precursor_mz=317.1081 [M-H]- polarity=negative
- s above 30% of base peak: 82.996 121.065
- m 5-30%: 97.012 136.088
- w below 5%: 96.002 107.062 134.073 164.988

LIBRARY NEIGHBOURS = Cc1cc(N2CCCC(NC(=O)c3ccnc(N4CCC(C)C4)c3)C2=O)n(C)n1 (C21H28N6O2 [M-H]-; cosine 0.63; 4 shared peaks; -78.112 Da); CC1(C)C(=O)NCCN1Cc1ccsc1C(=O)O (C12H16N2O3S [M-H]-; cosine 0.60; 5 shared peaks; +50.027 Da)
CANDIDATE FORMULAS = C15H18N4O2S (+1.0 ppm), C10H21F3N4S2 (-1.9 ppm), C12H19ClF4N2O (+10.0 ppm); 59 CHNOPSFCl formulas within 10 ppm
FORMULA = C15H18N4O2S
FRAGMENTS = 136.088 C7H10N3-, 82.996 C4H3S-
SMILES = CN(CC(=O)Nc1cc(C2CC2)nn1C)C(=O)c1cccs1
NAME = N-(3-cyclopropyl-1-methyl-1H-pyrazol-5-yl)-2-[N-methyl-1-(thiophen-2-yl)formamido]acetamide
INSTRUMENT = Bruker timsTOF Pro 2
COLLISION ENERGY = 60 eV
CCS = 181.0
